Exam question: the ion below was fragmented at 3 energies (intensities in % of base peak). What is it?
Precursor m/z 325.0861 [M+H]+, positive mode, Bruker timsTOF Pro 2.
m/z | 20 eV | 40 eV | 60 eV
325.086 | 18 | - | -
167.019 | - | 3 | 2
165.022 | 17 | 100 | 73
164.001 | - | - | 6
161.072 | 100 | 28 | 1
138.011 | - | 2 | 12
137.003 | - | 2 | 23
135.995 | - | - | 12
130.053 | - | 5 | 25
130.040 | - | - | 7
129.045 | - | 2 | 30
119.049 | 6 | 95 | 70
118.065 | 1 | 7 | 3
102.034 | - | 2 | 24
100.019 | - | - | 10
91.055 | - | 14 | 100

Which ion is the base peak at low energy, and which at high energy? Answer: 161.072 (C9H9N2O+) and 91.055 (C7H7+), respectively.
fragments	165.022 C8H6ClN2+, 161.072 C9H9N2O+, 138.011 C7H5ClN+, 135.995 C7H3ClN+, 130.053 C8H6N2+, 129.045 C8H5N2+, 102.034 C7H4N+, 91.055 C7H7+
formula	C17H13ClN4O
smiles	Cc1ccccc1-c1nnc(CNc2ccc(Cl)c(C#N)c2)o1
